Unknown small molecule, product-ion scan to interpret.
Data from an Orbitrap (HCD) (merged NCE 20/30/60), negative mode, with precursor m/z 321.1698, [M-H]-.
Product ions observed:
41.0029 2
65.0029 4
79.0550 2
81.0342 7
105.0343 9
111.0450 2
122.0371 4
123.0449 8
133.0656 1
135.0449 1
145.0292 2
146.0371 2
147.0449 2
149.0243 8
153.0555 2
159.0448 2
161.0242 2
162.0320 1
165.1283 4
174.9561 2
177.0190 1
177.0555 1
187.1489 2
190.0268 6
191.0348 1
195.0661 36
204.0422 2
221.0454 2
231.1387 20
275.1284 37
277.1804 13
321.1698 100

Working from [M-H]-: M = 321.1698 + 1.0073 = 322.1771 Da.
Q: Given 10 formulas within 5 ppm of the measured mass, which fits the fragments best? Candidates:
C13H27ClN4O3 -0.3 ppm, 58%
C16H28F2O2S -2.3 ppm, 77%
C18H26O5 -2.9 ppm, 99%
Result: C18H26O5 explains the most MS/MS signal at -2.9 ppm, RDBE 6.
Sub-formulas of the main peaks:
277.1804 C17H25O3-, loss of carbon dioxide (CO2)
275.1284 C16H19O4-, loss of ethanol (C2H6O)
231.1387 C15H19O2-, loss of C3H6O3
195.0661 C10H11O4-, loss of C8H14O
190.0268 C10H6O4-, loss of C8H19O
149.0243 C8H5O3-, loss of C10H20O2
123.0449 C7H7O2-, loss of C11H18O3
105.0343 C7H5O-, loss of C11H20O4
81.0342 C5H5O-, loss of C13H20O4
Which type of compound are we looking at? Organic oxygen compounds > Organooxygen compounds > Carbonyl compounds
Name: Cytosporone b; Formula: C18H26O5; SMILES: CCCCCCCC(=O)c1c(O)cc(O)cc1CC(=O)OCC
Positional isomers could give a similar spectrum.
